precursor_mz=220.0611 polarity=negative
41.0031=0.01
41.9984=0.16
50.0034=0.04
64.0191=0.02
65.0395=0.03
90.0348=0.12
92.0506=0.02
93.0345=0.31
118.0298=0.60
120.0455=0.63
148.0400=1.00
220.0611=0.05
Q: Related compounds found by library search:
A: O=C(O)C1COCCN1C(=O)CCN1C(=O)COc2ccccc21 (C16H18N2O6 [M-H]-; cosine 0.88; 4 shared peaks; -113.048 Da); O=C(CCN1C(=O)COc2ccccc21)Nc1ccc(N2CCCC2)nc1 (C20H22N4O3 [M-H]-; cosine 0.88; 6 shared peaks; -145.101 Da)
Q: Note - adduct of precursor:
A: [M-H]-
Q: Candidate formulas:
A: C9H13F2NOS (-1.0 ppm), C6H12ClN5O2 (+1.9 ppm), C11H11NO4 (-2.0 ppm), C6H11F4NO3 (+3.9 ppm); 5 CHNOPSFCl formulas within 5 ppm
Q: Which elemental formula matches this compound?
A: C11H11NO4
Q: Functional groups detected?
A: carboxylic acid, lactam, benzene ring
Q: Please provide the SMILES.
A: O=C(O)CCN1C(=O)COc2ccccc21
Q: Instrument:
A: Orbitrap ID-X, MSn scans merged into one pseudo-MS2
Q: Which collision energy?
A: stepped or merged NCE 15/20/40/60
